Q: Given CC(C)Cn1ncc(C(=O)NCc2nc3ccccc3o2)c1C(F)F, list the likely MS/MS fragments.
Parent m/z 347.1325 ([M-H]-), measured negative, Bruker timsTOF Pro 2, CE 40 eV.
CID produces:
118.029|999 (C7H4NO-)
263.058|100 (C14H7N4O2-)
132.045|96 (C8H6NO-)
250.049|41
90.033|39
117.025|35 (C4H3F2N2-)
173.088|32 (C8H11F2N2-)
153.082|31 (C8H10FN2-)
